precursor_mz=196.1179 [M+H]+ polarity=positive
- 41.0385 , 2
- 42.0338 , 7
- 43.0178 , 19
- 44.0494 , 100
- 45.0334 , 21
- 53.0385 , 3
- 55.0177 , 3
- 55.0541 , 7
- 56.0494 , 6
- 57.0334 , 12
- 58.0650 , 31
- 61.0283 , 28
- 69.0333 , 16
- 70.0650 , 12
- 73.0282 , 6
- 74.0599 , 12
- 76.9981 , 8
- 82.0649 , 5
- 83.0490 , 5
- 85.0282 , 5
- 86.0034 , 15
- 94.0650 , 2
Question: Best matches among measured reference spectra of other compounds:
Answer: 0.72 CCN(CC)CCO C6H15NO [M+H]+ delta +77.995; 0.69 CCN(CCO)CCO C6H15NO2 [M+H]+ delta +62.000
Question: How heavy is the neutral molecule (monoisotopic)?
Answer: 195.1107
Question: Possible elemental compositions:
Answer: C7H17NO5 (-0.3 ppm)
Question: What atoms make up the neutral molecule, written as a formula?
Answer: C7H17NO5
Question: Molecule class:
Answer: Carbohydrates and carbohydrate conjugates
Question: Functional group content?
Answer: alcohol; secondary amine
Question: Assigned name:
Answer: meglumine
Question: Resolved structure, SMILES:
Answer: CNCC(O)C(O)C(O)C(O)CO
Question: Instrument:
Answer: Orbitrap ID-X
Question: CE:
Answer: NCE 60
